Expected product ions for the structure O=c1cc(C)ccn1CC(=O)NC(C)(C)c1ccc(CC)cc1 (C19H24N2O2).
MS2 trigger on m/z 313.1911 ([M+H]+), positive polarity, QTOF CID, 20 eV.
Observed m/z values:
85.0984 (2), 147.1197 (27, C11H15+), 147.1237 (42), 150.0544 (100), 180.1284 (3, C10H16N2O+)
Collision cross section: 252.1
